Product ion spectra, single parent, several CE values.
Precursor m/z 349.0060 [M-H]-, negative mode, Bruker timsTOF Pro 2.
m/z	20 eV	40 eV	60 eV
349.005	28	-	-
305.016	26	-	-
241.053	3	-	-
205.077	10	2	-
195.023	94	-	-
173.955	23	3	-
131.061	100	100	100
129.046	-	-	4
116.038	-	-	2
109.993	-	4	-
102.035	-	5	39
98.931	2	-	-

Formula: C15H11ClN2O4S
Smiles: c1ccc(N(C)S(=O)(=O)c2cc(C(=O)O)ccc2Cl)cc1C#N
